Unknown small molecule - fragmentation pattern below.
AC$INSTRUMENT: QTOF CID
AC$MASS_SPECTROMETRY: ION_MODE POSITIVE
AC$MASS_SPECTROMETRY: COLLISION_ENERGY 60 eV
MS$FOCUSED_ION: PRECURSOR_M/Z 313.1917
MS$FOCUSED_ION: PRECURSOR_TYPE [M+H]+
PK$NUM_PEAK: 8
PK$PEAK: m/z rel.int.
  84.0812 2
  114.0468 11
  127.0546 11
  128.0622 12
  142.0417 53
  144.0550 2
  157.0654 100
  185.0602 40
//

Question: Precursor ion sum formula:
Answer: C19H25N2O2+
Question: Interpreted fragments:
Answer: 185.0602 C12H9O2+; 157.0654 C11H9O+; 142.0417 C10H6O+; 128.0622 C10H8+; 114.0468 C9H6+
Question: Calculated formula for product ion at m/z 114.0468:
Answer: C9H6+
Question: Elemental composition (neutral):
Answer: C19H24N2O2
Question: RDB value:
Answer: 9
Question: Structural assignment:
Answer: COc1ccc2cc(C(=O)NCCCN3CCCC3)ccc2c1
